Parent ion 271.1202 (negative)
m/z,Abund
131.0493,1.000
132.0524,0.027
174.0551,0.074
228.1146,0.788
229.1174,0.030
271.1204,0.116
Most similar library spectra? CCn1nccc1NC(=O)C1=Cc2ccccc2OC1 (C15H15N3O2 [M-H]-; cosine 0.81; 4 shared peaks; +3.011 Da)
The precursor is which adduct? [M-H]-
What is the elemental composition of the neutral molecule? C14H16N4O2
What's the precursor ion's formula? C14H15N4O2-
What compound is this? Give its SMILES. CC(c1nc(-c2ccc(NC(N)=O)cc2)no1)C1CC1
MS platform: Bruker timsTOF Pro 2
Energy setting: 20 eV
Collision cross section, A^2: 174.2
